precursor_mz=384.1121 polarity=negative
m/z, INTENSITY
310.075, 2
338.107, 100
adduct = [M+HCOO]-
candidate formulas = C19H18ClN3O (+0.2 ppm), C14H23F2NO2S2 (+0.2 ppm), C16H19ClFN3O2 (-3.2 ppm); 33 CHNOPSFCl formulas within 5 ppm
formula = C19H18ClN3O
smiles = O=C(Cc1c[nH]c2ncccc12)NC1(c2ccc(Cl)cc2)CCC1
instrument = Orbitrap ID-X
collision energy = NCE 20
